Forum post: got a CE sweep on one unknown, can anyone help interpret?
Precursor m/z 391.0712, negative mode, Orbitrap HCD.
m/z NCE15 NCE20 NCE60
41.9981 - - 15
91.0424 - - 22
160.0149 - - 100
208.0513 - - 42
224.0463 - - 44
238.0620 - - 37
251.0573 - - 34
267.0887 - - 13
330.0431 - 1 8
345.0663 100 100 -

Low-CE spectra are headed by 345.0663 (C15H13N4O4S-); high-CE spectra are headed by 160.0149 (C7H2N3O2-).
1. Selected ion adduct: [M+HCOO]-
2. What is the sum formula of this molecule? C15H14N4O4S
3. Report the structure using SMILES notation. Cc1noc2ncc(NC(=O)c3cccc(NS(C)(=O)=O)c3)cc12
